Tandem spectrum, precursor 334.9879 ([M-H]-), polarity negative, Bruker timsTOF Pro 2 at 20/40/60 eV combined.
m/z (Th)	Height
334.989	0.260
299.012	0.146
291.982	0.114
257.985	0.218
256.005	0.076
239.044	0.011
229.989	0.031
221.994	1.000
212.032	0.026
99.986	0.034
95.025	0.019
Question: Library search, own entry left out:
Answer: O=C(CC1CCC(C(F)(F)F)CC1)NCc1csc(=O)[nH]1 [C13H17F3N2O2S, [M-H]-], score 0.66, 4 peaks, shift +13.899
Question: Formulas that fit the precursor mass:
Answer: C12H8ClF3N2O2S (+1.4 ppm), C16H5N2O5P (+4.7 ppm), C9H15Cl2O7P (+5.7 ppm), C8H8ClF3N2O7 (-6.1 ppm), C12H3ClF2N6O2 (-6.6 ppm); 113 CHNOPSFCl formulas within 10 ppm
Question: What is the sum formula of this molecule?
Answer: C12H8ClF3N2O2S
Question: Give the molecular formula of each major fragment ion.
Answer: 299.012 C12H6F3N2O2S-; 221.994 C8H4ClF3NO-; 99.986 C3H2NOS-
Question: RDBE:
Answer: 8
Question: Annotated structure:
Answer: O=C(NCc1csc(=O)[nH]1)c1ccc(C(F)(F)F)cc1Cl
